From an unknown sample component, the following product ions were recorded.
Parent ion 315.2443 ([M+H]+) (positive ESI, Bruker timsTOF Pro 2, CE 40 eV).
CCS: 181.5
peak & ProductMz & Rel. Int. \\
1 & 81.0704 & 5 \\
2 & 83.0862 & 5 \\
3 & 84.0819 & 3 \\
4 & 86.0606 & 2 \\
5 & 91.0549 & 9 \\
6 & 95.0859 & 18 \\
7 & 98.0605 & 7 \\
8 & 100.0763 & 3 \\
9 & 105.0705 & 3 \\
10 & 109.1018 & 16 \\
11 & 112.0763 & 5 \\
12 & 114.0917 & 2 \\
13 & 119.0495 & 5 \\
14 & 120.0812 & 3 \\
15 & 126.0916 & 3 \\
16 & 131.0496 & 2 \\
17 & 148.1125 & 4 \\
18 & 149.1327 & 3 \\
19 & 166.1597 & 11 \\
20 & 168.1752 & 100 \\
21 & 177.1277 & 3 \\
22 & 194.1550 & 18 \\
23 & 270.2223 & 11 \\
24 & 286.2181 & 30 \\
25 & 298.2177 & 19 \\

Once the [M+H]+ adduct is accounted for, M = 315.2443 - 1.0073 = 314.2370 Da.
Within 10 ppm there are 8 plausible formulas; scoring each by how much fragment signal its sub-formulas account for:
C17H31FN2O2 +0.2 ppm, 90%
C20H30N2O +3.9 ppm, 100%
C10H28F2N8O +5.1 ppm, 30%
C17H34N2OS -6.9 ppm, 69%
C13H27FN8 +8.8 ppm, 70%
Fragment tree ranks C20H30N2O first (+3.9 ppm, RDBE 7).
Major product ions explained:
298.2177 C20H28NO+, loss of ammonia (H3N)
286.2181 C19H28NO+, loss of CH3N
270.2223 C19H28N+, loss of formamide (or NH3 + CO) (CH3NO)
194.1550 C12H20NO+, loss of C8H11N
168.1752 C11H22N+, loss of C9H9NO
166.1597 C11H20N+, loss of C9H11NO
109.1018 C8H13+, loss of C12H18N2O
95.0859 C7H11+, loss of C13H20N2O
91.0549 C7H7+, loss of C13H24N2O; benzyl/tropylium
Substructures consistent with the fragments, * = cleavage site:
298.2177 *CC(C(=O)N1CCCC(C2CCCCC2)C1)c1ccccc1
286.2181 *C(C(=O)N1CCCC(C2CCCCC2)C1)c1ccccc1
194.1550 *C(=O)N1CCCC(C2CCCCC2)C1
168.1752 *N1CCCC(C2CCCCC2)C1
The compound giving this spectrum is 3-amino-1-(3-cyclohexylpiperidin-1-yl)-2-phenylpropan-1-one, C20H30N2O, SMILES NCC(C(=O)N1CCCC(C2CCCCC2)C1)c1ccccc1.
